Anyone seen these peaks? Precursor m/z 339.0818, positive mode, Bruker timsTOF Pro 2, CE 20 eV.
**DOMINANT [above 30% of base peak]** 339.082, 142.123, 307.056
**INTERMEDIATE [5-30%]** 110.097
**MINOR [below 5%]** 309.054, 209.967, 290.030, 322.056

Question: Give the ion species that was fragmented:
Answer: [M+H]+
Question: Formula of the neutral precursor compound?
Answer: C14H19BrN4O
Question: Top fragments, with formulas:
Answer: 307.056 C13H16BrN4+, 209.967 C7H5BrN3+, 142.123 C8H16NO+, 110.097 C7H12N+
Question: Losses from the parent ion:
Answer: CH4O (methanol) to 307.056
Question: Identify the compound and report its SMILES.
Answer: C(#N)c1cc(Br)cnc1NCC1(COC)CCNCC1
